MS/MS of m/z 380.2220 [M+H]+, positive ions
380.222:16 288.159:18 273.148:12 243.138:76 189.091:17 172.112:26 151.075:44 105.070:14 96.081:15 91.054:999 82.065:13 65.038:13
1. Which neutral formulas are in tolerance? C24H29NO3 (-0.1 ppm), C16H30F5NO3 (+0.4 ppm), C16H31ClFN5O2 (-0.8 ppm), C18H35Cl2N3O (-2.6 ppm); 20 CHNOPSFCl formulas within 5 ppm
2. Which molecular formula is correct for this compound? C24H29NO3
3. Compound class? Organoheterocyclic compounds > Piperidines > Benzylpiperidines
4. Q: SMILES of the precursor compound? COc1cc2c(cc1OC)C(=O)C(CC1CCN(Cc3ccccc3)CC1)C2
5. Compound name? donepezil
6. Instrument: Orbitrap ID-X
7. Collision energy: NCE 45
